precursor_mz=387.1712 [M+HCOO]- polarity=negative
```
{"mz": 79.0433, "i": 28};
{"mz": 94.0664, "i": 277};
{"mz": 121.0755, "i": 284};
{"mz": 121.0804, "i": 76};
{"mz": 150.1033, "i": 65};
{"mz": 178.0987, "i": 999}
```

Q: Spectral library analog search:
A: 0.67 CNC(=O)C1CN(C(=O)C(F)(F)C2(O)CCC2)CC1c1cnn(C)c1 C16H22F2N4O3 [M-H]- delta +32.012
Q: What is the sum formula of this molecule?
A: C15H26N4O3S
Q: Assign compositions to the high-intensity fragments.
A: 178.0987 C9H12N3O-, 150.1033 C8H12N3-, 121.0755 C7H9N2-, 94.0664 C6H8N-
Q: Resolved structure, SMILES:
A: CNC(=O)C1CN(S(=O)(=O)CC(C)(C)C)CC1c1cnn(C)c1
Q: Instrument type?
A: Bruker timsTOF Pro 2
Q: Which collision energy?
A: 40 eV
Q: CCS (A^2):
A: 188.3
